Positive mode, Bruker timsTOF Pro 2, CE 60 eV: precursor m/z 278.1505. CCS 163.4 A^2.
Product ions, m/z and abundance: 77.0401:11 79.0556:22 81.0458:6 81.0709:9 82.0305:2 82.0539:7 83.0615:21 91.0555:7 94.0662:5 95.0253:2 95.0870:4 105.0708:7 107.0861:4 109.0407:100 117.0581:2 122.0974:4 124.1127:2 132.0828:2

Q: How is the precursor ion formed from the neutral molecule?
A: [M+H]+
Q: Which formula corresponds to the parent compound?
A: C14H19N3O3
Q: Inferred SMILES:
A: Cn1nccc1C(=O)N1C(C(=O)O)CC2CCCCC21
